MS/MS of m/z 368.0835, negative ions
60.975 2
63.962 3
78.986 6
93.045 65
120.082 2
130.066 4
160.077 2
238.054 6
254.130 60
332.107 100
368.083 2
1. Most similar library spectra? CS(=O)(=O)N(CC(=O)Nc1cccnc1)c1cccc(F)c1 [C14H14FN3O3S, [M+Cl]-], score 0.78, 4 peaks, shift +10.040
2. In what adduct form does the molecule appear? [M+Cl]-
3. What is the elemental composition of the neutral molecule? C16H19N3O3S
4. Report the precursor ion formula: C16H19ClN3O3S-
5. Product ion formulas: 332.107 C16H18N3O3S-, 254.130 C15H16N3O-, 238.054 C11H12NO3S-, 93.045 C5H5N2-, 78.986 CH3O2S-
6. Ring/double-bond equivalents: 9
7. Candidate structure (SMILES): Cc1ccc(C)c(N(CC(=O)Nc2cccnc2)S(C)(=O)=O)c1
8. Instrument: Orbitrap ID-X
9. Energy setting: NCE 15/20/60 merged
